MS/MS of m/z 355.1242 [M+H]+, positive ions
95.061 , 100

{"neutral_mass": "354.1162", "formula": "C15H19FN4O3S", "precursor_ion": "C15H20FN4O3S+", "smiles": "Cn1ccnc1CNc1ccc(F)c(S(=O)(=O)N2CCOCC2)c1", "instrument": "Bruker timsTOF Pro 2", "collision_energy": "40 eV", "ccs": "181.0"}
